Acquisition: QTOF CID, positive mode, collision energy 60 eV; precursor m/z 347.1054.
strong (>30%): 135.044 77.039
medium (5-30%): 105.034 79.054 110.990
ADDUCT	[M+H]+
FORMULA	C17H18N2O4S
PRECURSOR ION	C17H19N2O4S+
DIAGNOSTIC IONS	135.044 = methylenedioxybenzyl or methoxybenzoyl, 77.039 = phenyl
NAME	N-[(1,3-dioxaindan-5-yl)methyl]-N-methyl-3-[(thiophen-2-yl)formamido]propanamide
SMILES	c12ccc(CN(C)C(=O)CCNC(=O)c3cccs3)cc1OCO2
